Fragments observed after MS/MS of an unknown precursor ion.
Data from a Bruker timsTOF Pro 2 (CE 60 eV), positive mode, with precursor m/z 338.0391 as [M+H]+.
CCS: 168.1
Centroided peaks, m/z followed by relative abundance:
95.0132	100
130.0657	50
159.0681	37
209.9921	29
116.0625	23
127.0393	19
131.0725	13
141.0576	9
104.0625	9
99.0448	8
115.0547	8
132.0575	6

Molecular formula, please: C15H16BrNO3
Compound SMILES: COC(=O)C1(C(=O)N2CCc3ccc(Br)cc3C2)CC1
